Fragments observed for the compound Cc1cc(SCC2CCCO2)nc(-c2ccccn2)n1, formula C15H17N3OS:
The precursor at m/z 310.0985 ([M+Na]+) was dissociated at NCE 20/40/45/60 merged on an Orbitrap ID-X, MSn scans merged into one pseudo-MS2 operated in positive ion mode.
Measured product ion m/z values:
x: 51.023 height: 32 ion: C4H3+;
x: 55.018 height: 40 ion: C3H3O+;
x: 61.010 height: 36 ion: C2H5S+;
x: 63.997 height: 62;
x: 79.021 height: 288;
x: 79.054 height: 25;
x: 107.013 height: 177;
x: 153.055 height: 26;
x: 163.039 height: 292;
x: 163.050 height: 41;
x: 310.098 height: 999 ion: C15H17N3NaOS+
